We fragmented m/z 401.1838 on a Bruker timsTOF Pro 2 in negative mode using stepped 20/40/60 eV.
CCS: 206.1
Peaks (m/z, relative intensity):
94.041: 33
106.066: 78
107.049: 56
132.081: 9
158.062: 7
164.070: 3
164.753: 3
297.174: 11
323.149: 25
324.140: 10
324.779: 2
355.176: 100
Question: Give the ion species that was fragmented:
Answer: [M+HCOO]-
Question: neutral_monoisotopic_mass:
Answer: 356.1848
Question: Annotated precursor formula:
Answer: C20H25N4O5-
Question: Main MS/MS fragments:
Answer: 355.176 C19H23N4O3-, 107.049 C7H7O-, 106.066 C7H8N-
Question: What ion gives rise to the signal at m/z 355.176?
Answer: C19H23N4O3-
Question: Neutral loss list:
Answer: CH2O2 (formic acid from the adduct) to 355.176
Question: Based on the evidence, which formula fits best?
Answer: C19H24N4O3
Question: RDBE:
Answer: 10
Question: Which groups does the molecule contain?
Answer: amide; methoxy; aniline nitrogen; benzene ring; pyrrolidine; pyrimidine
Question: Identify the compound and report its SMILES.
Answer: COC1CC(CNC(=O)COc2ccccc2C)N(c2ccncn2)C1
Question: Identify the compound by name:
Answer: N-{[(2R,4R)-4-methoxy-1-(pyrimidin-4-yl)pyrrolidin-2-yl]methyl}-2-(2-methylphenoxy)acetamide
